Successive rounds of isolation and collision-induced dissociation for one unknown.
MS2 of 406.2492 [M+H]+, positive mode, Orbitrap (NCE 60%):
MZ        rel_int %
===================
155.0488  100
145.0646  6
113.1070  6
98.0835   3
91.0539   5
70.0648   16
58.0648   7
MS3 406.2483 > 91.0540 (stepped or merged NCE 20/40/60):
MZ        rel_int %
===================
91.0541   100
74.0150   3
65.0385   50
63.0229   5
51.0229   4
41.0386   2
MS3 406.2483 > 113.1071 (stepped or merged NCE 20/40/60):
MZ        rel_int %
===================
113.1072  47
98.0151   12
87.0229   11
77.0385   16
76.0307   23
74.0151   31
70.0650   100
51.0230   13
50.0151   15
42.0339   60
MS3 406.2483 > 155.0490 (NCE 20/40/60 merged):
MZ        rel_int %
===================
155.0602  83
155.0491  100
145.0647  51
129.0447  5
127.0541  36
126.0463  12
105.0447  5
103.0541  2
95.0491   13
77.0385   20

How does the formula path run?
C25H32N3O2+ -(C18H25N3O2)-> C7H7+
C25H32N3O2+ -(C19H19NO2)-> C6H13N2+
C25H32N3O2+ -(C14H25N3O)-> C11H7O+
Q: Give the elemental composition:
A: C25H31N3O2
Q: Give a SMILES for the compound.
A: CN1CCN(CC#CCOC2CCN(C(=O)c3cccc4ccccc34)CC2)CC1
Q: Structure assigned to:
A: 1-methyl-4-(4-{[1-(naphthalene-1-carbonyl)piperidin-4-yl]oxy}but-2-yn-1-yl)piperazine
